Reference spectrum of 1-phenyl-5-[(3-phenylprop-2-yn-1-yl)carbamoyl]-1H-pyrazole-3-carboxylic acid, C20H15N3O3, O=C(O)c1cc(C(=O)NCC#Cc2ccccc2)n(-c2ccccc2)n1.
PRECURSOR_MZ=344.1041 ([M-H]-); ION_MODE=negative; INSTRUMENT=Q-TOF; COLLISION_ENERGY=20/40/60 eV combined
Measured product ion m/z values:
mz = np.array([101.040,116.051,141.048,143.061,154.068,181.065,187.052,195.080,208.064,209.060,245.109,272.118,300.101,300.116])
intensity = np.array([15.9,18.7,13.1,52.1,11.2,14.3,62.3,11.4,9.4,9.8,15.1,75.0,19.3,100.0])
CCS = 201.8
